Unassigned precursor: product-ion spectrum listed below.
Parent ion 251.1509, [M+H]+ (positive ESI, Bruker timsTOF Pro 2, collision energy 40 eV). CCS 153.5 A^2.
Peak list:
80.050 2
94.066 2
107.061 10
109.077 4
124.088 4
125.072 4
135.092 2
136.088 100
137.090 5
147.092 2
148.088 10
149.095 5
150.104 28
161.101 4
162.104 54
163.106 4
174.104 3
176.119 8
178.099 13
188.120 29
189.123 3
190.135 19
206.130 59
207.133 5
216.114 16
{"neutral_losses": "CH3NO (formamide (or NH3 + CO)) to 206.130", "formula": "C12H18N4O2", "name": "1-(4,5-dimethylpyrimidin-2-yl)-3-hydroxypiperidine-3-carboxamide", "smiles": "Cc1cnc(N2CCCC(O)(C(N)=O)C2)nc1C"}
